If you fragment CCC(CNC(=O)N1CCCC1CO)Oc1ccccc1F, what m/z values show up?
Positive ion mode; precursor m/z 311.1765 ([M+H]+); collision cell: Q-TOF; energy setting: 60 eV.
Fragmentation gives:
picco 65.040: 2,
picco 67.054: 2 C5H7+,
picco 77.039: 2 C6H5+,
picco 80.050: 3,
picco 82.066: 11 C5H8N+,
picco 83.013: 3 C4H3O2+,
picco 84.081: 100 C5H10N+,
picco 85.065: 11 C5H9O+,
picco 95.031: 5 C6H4F+,
picco 100.075: 5 C5H10NO+,
picco 102.092: 64 C5H12NO+,
picco 111.044: 3 C6H7O2+,
picco 113.040: 3 C6H6FO+,
picco 128.071: 13 C6H10NO2+
CCS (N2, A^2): 172.3
